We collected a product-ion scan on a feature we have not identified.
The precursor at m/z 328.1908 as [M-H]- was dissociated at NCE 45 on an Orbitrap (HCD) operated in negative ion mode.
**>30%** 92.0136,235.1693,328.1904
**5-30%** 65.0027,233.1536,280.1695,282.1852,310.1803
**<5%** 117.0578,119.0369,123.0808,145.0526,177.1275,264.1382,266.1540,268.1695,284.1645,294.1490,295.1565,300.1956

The [M-H]- assignment implies a neutral mass of 328.1908 + 1.0073 = 329.1981 Da.
With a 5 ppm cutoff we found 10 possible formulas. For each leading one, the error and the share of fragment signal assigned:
C14H28N5O2P 0.0 ppm, 79%
C15H28ClN5O -0.5 ppm, 78%
C13H24FN7O2 +1.6 ppm, 79%
C20H27NO3 -3.1 ppm, 98%
Scoring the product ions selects C20H27NO3 (mass error -3.1 ppm, RDBE 8).
Which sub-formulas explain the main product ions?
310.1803 C20H24NO2-, loss of water (H2O)
282.1852 C19H24NO-, loss of CH2O2
280.1695 C19H22NO-, loss of CH4O2
235.1693 C15H23O2-, loss of C5H3NO
233.1536 C15H21O2-, loss of C5H5NO
92.0136 C5H2NO-, loss of C15H24O2
65.0027 C4HO-, loss of C16H25NO2
To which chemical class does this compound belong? Steroids and steroid derivatives / Estrane steroids
Annotated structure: Trilostane (C20H27NO3), C1(O)=C(C#N)CC2(C)C3CCC4(C)C(O)CCC4C3CCC23OC13
